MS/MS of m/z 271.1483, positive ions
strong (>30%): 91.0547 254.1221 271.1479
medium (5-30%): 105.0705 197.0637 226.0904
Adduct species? [M+H]+
MONOISOTOPIC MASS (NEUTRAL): 270.1402
Candidate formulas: C10H23FN2O3S (-1.2 ppm), C11H16F2N6 (+2.1 ppm), C13H22N2O2S (+3.1 ppm), C10H21ClF2N4 (-4.7 ppm); 16 CHNOPSFCl formulas within 10 ppm
Empirical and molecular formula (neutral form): C13H22N2O2S
Interpreted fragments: 254.1221 C13H20NO2S+, 226.0904 C11H16NO2S+, 197.0637 C10H13O2S+
Inferred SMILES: CC(C)(C)c1ccccc1S(=O)(=O)NCCCN
Instrument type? Bruker timsTOF Pro 2
CE: 20/40/60 eV combined
Collision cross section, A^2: 167.4
